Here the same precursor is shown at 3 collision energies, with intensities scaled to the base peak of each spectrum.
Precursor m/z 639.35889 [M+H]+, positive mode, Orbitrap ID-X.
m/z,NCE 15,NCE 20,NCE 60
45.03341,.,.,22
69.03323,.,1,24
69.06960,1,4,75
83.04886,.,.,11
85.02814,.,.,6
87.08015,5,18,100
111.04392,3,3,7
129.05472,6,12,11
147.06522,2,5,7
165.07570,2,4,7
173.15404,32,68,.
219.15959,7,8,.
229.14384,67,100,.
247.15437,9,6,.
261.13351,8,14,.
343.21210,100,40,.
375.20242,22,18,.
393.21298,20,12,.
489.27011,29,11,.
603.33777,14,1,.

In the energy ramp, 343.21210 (C18H31O6+) starts as the base peak and 87.08015 (C5H11O+) ends as it.
formula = C30H54O14
smiles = CCC(C)C(O)C(=O)OC(C(=O)OC(C(=O)OC(C(=O)OCC(O)C(O)C(O)C(O)CO)C(C)CC)C(C)CC)C(C)CC
